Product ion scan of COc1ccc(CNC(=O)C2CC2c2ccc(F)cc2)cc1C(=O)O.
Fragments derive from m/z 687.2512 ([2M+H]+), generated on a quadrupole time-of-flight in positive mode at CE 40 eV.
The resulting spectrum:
135.0434:8[C8H7O2+] 153.0561:7 163.0549:18[C10H8FO+] 165.0549:95[C9H9O3+] 192.0817:5[C11H11FNO+] 326.1191:100[C19H17FNO3+]
Ion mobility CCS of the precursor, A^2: 246.2
